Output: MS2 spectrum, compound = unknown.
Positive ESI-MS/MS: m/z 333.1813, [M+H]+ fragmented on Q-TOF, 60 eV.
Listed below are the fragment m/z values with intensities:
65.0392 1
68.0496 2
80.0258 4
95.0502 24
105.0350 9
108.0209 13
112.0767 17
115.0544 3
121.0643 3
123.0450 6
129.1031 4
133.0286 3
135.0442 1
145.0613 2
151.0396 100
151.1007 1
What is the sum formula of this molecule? C18H24N2O4. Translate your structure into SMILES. COc1ccc(C(=O)N2CCC(CC(N)=O)C2)c(OCC2CC2)c1.
